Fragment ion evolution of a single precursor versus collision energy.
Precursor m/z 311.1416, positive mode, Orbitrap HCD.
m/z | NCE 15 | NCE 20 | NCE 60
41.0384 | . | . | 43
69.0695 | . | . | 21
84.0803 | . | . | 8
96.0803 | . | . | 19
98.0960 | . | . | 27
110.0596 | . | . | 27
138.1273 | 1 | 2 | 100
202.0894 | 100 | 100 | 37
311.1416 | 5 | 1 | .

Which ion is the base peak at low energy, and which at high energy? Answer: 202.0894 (C9H16NO2S+) and 138.1273 (C9H16N+), respectively.
ADDUCT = [M+H]+
FRAGMENTS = 202.0894 C9H16NO2S+; 138.1273 C9H16N+; 110.0596 C6H8NO+; 98.0960 C6H12N+; 96.0803 C6H10N+; 69.0695 C5H9+; 41.0384 C3H5+
FORMULA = C15H22N2O3S
SMILES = Cc1cnccc1OCC1CCN(S(=O)(=O)C2CC2)CC1
